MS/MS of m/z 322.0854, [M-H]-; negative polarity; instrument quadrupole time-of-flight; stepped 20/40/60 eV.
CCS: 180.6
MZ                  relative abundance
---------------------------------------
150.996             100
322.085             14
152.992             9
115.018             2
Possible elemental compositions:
C16H18ClNO4 (+0.7 ppm), C11H21ClF3NO2S (-2.1 ppm), C14H15ClFN5O (-6.9 ppm), C15H13N7S (-8.2 ppm), C11H14N7O3P (+9.6 ppm); 65 CHNOPSFCl formulas within 10 ppm
Molecular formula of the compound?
C16H18ClNO4
Present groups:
amide, methoxy, benzene ring, furan, aryl chloride
Suggested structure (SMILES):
COC1(CNC(=O)c2cc3cc(Cl)ccc3o2)CCOCC1
